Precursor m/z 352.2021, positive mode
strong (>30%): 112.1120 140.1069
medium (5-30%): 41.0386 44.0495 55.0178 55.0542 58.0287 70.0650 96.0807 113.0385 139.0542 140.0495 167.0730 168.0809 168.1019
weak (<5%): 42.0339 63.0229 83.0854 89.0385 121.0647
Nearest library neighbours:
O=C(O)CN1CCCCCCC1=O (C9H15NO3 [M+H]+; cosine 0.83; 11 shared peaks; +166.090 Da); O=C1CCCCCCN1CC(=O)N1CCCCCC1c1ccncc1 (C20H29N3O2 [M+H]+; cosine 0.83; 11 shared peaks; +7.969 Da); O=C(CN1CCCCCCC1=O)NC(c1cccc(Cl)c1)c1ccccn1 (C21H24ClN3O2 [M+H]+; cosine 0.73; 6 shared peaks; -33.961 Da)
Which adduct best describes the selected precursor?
[M+H]+
Formulas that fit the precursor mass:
C12H27FN7O2P (+0.1 ppm), C21H25N3O2 (+0.4 ppm), C13H26F5N3O2 (+0.9 ppm); 17 CHNOPSFCl formulas within 5 ppm
Which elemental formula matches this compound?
C21H25N3O2
Determine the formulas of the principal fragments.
168.1019 C9H14NO2+; 140.1069 C8H14NO+; 112.1120 C7H14N+
SMILES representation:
O=C(CN1CCCCCCC1=O)NC(c1ccccc1)c1ccccn1
What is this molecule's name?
2-(2-oxoazocan-1-yl)-N-[phenyl(pyridin-2-yl)methyl]acetamide
Which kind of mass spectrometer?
Orbitrap ID-X, MSn scans merged into one pseudo-MS2
Which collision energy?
NCE 20/30/40/60 merged
